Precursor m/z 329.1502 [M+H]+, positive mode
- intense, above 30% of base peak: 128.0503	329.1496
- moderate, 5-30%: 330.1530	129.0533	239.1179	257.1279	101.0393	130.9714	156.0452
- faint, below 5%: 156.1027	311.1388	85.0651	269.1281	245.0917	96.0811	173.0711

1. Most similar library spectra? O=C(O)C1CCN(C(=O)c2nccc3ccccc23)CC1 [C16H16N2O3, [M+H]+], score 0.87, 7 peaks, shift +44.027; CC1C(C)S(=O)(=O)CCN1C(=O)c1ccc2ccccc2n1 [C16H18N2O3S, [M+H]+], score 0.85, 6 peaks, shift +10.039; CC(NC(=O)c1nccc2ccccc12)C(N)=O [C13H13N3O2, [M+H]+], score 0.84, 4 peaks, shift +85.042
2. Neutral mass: 328.1423
3. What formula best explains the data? C18H20N2O4
4. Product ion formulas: 257.1279 C15H17N2O2+, 239.1179 C15H15N2O+, 128.0503 C9H6N+
5. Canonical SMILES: O=C(O)CCN(CC1CCCO1)C(=O)c1nccc2ccccc12
6. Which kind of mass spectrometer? Bruker timsTOF Pro 2
7. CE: stepped 20/40/60 eV
8. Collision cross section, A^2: 173.1
